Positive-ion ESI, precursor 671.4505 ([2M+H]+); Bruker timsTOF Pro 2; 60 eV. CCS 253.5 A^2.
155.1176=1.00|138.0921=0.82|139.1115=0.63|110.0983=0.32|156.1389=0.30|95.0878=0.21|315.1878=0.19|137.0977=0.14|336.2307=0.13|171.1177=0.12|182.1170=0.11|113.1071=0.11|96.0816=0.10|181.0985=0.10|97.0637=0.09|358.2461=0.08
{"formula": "C18H29N3O3", "fragments": "156.1389 C9H18NO+; 155.1176 C8H15N2O+; 139.1115 C9H15O+; 138.0921 C8H12NO+; 110.0983 C7H12N+", "smiles": "CC1CC1N1CC(NC(=O)NC2CCCC23CCOCC3)CC1=O"}
